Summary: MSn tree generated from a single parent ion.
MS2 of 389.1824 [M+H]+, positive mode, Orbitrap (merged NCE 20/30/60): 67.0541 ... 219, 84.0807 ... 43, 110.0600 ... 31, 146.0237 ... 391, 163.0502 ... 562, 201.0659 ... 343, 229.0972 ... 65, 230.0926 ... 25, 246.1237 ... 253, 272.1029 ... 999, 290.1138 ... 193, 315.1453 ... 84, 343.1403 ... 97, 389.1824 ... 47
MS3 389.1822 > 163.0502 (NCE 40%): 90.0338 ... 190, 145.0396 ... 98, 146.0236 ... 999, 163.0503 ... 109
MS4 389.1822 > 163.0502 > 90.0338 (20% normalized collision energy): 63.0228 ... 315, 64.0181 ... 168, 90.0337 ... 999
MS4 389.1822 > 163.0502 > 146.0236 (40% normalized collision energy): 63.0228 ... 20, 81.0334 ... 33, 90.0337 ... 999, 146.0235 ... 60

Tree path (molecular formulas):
C19H25N4O5+ -(C11H18N2O3)-> C8H7N2O2+ -(C2H3NO2)-> C6H4N+
C19H25N4O5+ -(C11H18N2O3)-> C8H7N2O2+ -(H3N)-> C8H4NO2+
formula	C19H24N4O5
smiles	CCOC(=O)C(C)NC(=O)N1CCC(n2c(=O)[nH]c3ccccc3c2=O)CC1
